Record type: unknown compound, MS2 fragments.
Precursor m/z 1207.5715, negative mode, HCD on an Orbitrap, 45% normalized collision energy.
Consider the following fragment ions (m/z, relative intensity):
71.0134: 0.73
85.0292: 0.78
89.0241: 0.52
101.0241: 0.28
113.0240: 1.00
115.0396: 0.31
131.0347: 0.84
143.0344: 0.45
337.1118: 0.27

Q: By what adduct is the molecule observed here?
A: [M-H]-
Q: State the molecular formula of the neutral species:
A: C57H92O27
Q: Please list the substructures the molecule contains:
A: ester, alcohol, glycoside
Q: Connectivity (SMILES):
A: CC1OC(OC2C(OC(=O)C34CCC(C)(C)CC3C3=CCC5C6(C)CC(O)C(OC7OC(CO)C(O)C(O)C7O)C(C)(CO)C6C(O)CC5(C)C3(C)CC4)OCC(O)C2O)C(O)C(O)C1OC1OCC(O)C(OC2OCC(O)(CO)C2O)C1O
Q: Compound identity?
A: Butyroside A
Q: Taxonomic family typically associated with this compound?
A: Sapotaceae
